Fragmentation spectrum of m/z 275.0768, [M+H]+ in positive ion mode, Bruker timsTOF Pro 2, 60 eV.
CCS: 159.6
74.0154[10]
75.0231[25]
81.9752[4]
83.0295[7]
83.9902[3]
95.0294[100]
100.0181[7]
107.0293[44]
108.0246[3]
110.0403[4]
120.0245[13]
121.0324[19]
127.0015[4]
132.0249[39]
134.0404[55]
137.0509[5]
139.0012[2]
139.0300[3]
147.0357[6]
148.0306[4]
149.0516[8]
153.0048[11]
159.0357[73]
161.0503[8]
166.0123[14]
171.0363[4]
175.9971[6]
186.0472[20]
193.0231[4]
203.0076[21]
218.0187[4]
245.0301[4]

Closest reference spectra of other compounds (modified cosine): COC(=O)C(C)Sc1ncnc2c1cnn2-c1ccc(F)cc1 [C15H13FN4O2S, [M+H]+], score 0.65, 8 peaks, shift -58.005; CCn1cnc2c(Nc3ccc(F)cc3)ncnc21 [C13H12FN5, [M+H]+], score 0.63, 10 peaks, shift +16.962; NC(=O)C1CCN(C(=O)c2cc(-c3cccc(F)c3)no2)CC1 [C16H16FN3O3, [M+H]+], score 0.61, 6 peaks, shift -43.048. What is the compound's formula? C13H11FN4S. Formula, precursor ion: C13H12FN4S+. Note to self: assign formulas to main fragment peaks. 245.0301 C11H6FN4S+, 95.0294 C6H4F+, 75.0231 C6H3+. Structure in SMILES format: CCSc1ncnc2c1cnn2-c1ccc(F)cc1.
